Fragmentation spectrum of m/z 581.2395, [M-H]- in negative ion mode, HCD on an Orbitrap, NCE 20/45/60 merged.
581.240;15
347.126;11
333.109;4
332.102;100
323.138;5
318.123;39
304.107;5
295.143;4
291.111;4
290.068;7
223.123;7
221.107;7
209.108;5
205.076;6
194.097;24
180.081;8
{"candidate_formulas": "C31H39ClF4N2S (+1.6 ppm), C33H34N4O6 (-1.8 ppm), C27H39ClF4N2O5 (-2.7 ppm); 272 CHNOPSFCl formulas within 5 ppm", "formula": "C33H34N4O6", "class": "Organoheterocyclic compounds > Indoles and derivatives > Pyrroloindoles", "smiles": "COC1C2(O)C(=O)N3C=CC(C)(C)c4[nH]c5ccccc5c4C=C3C(=O)N2C23C(CO)C(C)(C)N2c2ccccc2C13O", "name": "Okaramine D", "reported_from": "Penicillium simplicissimum"}
